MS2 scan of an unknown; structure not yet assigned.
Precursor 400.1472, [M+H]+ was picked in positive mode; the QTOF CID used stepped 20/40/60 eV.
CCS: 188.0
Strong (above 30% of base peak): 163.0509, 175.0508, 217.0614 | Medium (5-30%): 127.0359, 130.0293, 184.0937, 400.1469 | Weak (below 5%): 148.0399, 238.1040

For [M+H]+ the neutral molecule weighs 400.1472 - 1.0073 = 399.1399.
132 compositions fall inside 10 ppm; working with C21H19F2N3O3 (+1.2 ppm; RDBE 13).
Formulas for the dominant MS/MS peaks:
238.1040 C13H14F2NO+, loss of C8H6N2O2
217.0614 C11H9N2O3+, loss of C10H11F2N
184.0937 C10H12F2N+, loss of C11H8N2O3
127.0359 C7H5F2+, loss of C14H15N3O3
The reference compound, O=C(CCn1[nH]c(=O)c2ccccc2c1=O)N(Cc1c(F)cccc1F)C1CC1, has the formula C21H19F2N3O3.
